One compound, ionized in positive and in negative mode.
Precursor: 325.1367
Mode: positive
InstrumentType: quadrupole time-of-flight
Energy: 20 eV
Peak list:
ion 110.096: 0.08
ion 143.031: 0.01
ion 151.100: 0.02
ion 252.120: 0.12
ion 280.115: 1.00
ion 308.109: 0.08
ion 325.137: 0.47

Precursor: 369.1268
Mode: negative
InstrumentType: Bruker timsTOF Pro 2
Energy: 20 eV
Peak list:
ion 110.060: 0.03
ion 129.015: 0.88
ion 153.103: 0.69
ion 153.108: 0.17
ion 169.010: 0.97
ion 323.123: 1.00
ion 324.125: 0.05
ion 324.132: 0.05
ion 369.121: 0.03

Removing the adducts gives 324.1294 from 325.1367 as [M+H]+; 324.1286 from 369.1268 as [M+HCOO]-.
{"formula": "C16H18F2N2O3", "fragments": "from the [M+HCOO]- precursor, 324.132 C16H18F2N2O3-, 323.123 C16H17F2N2O3-, 169.010 C8H3F2O2-, 153.103 C8H13N2O-", "smiles": "c1c(F)cc(F)cc1OCC(=O)N1CC2CCCC2(C(N)=O)C1"}
